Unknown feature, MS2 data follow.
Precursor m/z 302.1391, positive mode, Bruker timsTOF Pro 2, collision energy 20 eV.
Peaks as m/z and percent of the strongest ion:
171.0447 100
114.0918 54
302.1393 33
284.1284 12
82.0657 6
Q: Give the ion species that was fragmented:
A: [M+H]+
Q: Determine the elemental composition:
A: C17H19NO4
Q: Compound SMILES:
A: N1(C(=O)c2cccc(-c3ccoc3)c2)CC(OC)CC1CO
